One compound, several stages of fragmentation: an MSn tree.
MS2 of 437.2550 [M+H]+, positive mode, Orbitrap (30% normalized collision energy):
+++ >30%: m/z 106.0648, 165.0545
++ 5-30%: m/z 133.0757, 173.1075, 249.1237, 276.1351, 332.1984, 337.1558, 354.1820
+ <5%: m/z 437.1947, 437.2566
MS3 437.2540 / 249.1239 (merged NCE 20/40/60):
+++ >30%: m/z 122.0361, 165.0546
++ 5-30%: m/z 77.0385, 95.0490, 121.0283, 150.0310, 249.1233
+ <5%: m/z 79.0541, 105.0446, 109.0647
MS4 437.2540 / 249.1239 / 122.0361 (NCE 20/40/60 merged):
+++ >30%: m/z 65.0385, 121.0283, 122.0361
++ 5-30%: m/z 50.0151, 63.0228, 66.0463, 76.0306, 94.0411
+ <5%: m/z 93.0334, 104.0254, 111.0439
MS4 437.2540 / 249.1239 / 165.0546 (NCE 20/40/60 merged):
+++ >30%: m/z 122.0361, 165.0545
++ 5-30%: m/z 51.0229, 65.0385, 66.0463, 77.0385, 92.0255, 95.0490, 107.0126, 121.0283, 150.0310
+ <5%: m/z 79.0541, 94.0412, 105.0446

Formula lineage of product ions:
C25H33N4O3+, minus C12H16N2 gives C13H17N2O3+, minus C6H11N2O gives C7H6O2+
C25H33N4O3+, minus C12H16N2 gives C13H17N2O3+, minus C4H8N2 gives C9H9O3+
Q: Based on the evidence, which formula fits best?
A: C25H32N4O3
Q: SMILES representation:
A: COc1cccc(C(=O)N2CCC3(C2)NCc2ccccc2N=C3NC(C)(C)C)c1OC
